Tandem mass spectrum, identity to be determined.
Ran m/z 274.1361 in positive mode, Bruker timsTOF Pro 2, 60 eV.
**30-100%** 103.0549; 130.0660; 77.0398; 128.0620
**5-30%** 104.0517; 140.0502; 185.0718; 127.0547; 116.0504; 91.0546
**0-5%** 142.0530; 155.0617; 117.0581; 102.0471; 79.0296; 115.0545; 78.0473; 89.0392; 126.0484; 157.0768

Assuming [M+H]+, what neutral mass results? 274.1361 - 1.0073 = 273.1288 Da.
Note: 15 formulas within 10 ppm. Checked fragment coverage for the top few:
C12H17F2N3O2 -0.2 ppm, 94%
C13H21FNO2P -2.1 ppm, 96%
C15H16FN3O +4.0 ppm, 100%
C15H19N3S -4.2 ppm, 95%
C12H20FN3OS -8.4 ppm, 90%
Scoring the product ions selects C15H16FN3O (mass error +4.0 ppm, RDBE 9).
Diagnostic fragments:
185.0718 C11H9N2O+, loss of C4H8FN
142.0530 C9H6N2+, loss of C6H11FNO
116.0504 C5H7FNO+, loss of C10H10N2
104.0517 C4H7FNO+, loss of C11H10N2
Annotation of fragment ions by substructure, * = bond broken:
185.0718 *C(=O)c1[nH]nc(-c2ccccc2)c1C
142.0530 *c1[nH]nc(-c2ccccc2)c1*
116.0504 *C(=O)N1CC(CF)C1
Hit: 5-[3-(fluoromethyl)azetidine-1-carbonyl]-4-methyl-3-phenyl-1H-pyrazole, C15H16FN3O, Cc1c(-c2ccccc2)n[nH]c1C(=O)N1CC(CF)C1
